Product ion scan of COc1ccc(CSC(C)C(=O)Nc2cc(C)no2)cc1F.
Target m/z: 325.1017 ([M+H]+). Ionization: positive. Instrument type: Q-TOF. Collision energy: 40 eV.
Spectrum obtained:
77.039 | 0.04 = C6H5+
82.029 | 0.06 = C4H4NO+
99.056 | 0.26 = C4H7N2O+
105.035 | 0.04
139.056 | 1.00 = C8H8FO+
